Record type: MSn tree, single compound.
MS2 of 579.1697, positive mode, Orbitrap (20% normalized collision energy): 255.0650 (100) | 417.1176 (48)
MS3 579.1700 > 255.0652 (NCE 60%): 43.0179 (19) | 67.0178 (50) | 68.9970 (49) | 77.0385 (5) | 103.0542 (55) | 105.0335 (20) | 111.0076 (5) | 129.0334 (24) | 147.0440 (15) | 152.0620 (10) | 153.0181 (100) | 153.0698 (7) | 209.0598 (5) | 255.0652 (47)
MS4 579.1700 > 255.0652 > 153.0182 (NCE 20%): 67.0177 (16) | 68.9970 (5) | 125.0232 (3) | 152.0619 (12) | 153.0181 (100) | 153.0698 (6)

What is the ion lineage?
C27H31O14+ -(C12H20O10)-> C15H11O4+ -(C8H6)-> C7H5O4+
What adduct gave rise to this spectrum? [M+H]+. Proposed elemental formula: C27H30O14. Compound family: Flavonoids. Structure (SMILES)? O=c1cc(-c2ccccc2)oc2cc(OC3OC(COC4OC(CO)C(O)C(O)C4O)C(O)C(O)C3O)cc(O)c12. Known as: Chrysin 7-O-beta-gentiobioside.
